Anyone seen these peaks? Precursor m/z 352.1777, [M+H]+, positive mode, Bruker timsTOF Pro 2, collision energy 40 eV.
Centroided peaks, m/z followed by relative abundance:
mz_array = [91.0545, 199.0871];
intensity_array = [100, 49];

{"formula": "C19H21N5O2", "name": "1-benzyl-N-[(1S,2R,3R)-3-hydroxy-2-(1H-pyrazol-1-yl)cyclobutyl]-5-methyl-1H-pyrazole-4-carboxamide", "smiles": "Cc1c(C(=O)NC2CC(O)C2n2cccn2)cnn1Cc1ccccc1"}
